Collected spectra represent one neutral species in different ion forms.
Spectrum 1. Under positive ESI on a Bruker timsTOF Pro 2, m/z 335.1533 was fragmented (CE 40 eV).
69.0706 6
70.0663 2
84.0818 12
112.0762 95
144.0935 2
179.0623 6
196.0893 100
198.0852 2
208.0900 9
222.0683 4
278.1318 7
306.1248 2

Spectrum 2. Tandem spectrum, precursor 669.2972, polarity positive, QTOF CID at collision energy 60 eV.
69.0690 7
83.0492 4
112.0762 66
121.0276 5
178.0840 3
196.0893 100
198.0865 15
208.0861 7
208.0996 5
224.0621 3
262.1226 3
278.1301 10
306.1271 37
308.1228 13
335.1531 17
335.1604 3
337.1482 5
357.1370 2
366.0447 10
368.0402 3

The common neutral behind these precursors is 334.1460 from 335.1533 as [M+H]+, 334.1450 from 669.2972 as [2M+H]+.
Formula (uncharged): C18H23ClN2O2. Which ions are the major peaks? from the [2M+H]+ precursor, 278.1301 C16H21ClNO+; 196.0893 C11H15ClN+; 112.0762 C6H10NO+; 83.0492 C5H7O+; 69.0690 C5H9+. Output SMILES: CC1(C(=O)N2CCC(c3cccc(Cl)c3)CC2)CCC(=O)NC1.
